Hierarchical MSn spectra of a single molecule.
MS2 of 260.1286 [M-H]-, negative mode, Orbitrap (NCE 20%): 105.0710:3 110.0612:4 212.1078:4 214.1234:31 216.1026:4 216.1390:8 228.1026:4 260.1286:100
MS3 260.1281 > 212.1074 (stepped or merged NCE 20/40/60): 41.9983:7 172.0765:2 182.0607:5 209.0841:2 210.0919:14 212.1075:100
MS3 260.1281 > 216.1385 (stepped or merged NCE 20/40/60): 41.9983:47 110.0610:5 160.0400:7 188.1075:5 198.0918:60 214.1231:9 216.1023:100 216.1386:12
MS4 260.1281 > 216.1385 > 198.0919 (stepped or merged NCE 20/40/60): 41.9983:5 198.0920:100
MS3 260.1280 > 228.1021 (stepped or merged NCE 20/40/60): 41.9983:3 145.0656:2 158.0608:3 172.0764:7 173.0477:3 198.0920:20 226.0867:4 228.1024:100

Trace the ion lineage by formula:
C15H18NO3- -(CH4O2)-> C14H14NO-
C15H18NO3- -(CO2)-> C14H18NO- -(CH6)-> C13H12NO-
C15H18NO3- -(CH4O)-> C14H14NO2-
1. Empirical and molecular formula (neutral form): C15H19NO3
2. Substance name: 1-(3,5-DIMETHYLBENZOYL)PIPERIDINE-2-CARBOXYLIC ACID
3. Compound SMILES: Cc1cc(C)cc(C(=O)N2CCCCC2C(=O)O)c1
